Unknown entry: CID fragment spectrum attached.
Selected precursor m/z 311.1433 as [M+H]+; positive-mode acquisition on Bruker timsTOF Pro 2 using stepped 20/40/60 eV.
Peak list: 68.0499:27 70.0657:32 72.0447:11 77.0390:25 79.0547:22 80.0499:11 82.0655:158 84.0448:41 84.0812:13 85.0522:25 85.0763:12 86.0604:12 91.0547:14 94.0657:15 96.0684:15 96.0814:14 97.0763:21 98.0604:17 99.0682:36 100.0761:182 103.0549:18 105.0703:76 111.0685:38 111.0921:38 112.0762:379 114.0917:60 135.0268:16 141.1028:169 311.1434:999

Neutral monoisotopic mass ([M+H]+): 311.1433 - 1.0073 = 310.1360 Da
With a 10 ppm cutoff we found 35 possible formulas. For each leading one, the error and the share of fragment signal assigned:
C10H17F3N6O2 -1.6 ppm, 98%
C13H16F2N6O +2.1 ppm, 99%
C15H22N2O3S +2.9 ppm, 100%
C12H18N6O4 -9.4 ppm, 100%
C15H22N2O3S and C12H18N6O4 tie on the fragments. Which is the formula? C15H22N2O3S (+2.9 ppm, RDBE 6).
Fragment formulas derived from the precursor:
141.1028 C7H13N2O+, loss of C8H10O2S
114.0917 C6H12NO+, loss of C9H11NO2S
112.0762 C6H10NO+, loss of C9H13NO2S
105.0703 C8H9+, loss of C7H14N2O3S
100.0761 C5H10NO+, loss of C10H13NO2S; methylene-morpholinium
84.0448 C4H6NO+, loss of C11H17NO2S
82.0655 C5H8N+, loss of C10H15NO3S
Cleaved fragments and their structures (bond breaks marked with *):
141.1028 *N1CC2OCCN(C)C2C1
105.0703 *c1ccccc1CC
100.0761 *C1OCCN(C)C1*
So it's CCc1ccccc1S(=O)(=O)N1CC2OCCN(C)C2C1, which fits C15H22N2O3S.
